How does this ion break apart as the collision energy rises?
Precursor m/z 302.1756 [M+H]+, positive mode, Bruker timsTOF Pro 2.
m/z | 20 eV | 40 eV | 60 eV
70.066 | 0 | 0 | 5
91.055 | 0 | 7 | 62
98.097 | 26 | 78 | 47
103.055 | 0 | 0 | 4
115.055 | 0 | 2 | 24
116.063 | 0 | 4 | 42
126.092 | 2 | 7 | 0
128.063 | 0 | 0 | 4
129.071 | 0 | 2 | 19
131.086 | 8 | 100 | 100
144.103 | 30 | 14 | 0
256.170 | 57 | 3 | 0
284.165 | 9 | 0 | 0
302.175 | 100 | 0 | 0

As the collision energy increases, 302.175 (C18H24NO3+) gives way to 131.086 (C10H11+) as the dominant ion.
FRAGMENTS	256.170 C17H22NO+; 144.103 C7H14NO2+; 131.086 C10H11+; 129.071 C10H9+; 116.063 C9H8+; 115.055 C9H7+; 98.097 C6H12N+; 91.055 C7H7+
FORMULA	C18H23NO3
SMILES	CC1(C(=O)O)CCCN(C(=O)Cc2ccc3c(c2)CCC3)C1
